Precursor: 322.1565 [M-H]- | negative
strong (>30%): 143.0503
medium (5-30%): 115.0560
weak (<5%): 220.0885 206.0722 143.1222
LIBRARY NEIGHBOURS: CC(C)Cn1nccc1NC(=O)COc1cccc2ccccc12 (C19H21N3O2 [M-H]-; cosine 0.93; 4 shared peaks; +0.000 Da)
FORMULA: C19H21N3O2
GROUPS: amide, benzene ring, pyrazole
SMILES: c1cc(OCC(=O)Nc2ccnn2CC(C)C)cc2ccccc12
INSTRUMENT: Bruker timsTOF Pro 2
COLLISION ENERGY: 60 eV
CCS: 178.7
